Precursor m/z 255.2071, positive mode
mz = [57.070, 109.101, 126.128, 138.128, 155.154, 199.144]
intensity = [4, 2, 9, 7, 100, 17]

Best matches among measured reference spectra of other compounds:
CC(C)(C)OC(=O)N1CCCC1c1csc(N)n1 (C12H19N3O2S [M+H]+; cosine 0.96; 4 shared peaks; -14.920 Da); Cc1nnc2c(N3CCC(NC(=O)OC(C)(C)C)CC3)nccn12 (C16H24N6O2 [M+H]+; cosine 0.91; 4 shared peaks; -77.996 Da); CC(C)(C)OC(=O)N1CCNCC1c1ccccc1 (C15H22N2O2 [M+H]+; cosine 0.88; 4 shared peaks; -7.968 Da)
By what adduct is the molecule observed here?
[M+H]+
Elemental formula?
C14H26N2O2
Fragment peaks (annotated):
199.144 C10H19N2O2+, 155.154 C9H19N2+, 138.128 C9H16N+, 126.128 C8H16N+, 57.070 C4H9+
Neutral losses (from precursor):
C4H8 (butene) to 199.144; C5H8O2 (a Boc group, as isobutene + CO2) to 155.154
Count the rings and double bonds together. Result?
3
Functional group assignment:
secondary amine, carbamate, piperidine
Top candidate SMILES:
CC(C)(C)OC(=O)N1CCCC2(CCNCC2)C1
Instrument:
Orbitrap ID-X
Which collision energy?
NCE 30
